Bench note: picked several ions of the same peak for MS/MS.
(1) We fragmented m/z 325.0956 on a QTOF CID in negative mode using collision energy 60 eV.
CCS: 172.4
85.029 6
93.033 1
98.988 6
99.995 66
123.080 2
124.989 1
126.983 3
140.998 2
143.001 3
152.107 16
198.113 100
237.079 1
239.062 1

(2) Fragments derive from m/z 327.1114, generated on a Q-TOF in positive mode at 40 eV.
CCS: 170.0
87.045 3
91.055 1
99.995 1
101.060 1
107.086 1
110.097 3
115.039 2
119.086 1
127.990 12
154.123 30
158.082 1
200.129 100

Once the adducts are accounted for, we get 326.1029 from 325.0956 as [M-H]-; 326.1041 from 327.1114 as [M+H]+.
{"formula": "C15H19ClN2O4", "fragments": "from the [M+H]+ precursor, 200.129 C10H18NO3+, 154.123 C9H16NO+, 127.990 C5H3ClNO+, 87.045 C4H7O2+", "smiles": "[nH]1cc(Cl)cc1C(=O)N1CCC(C2CCC(C(=O)O)O2)CC1"}
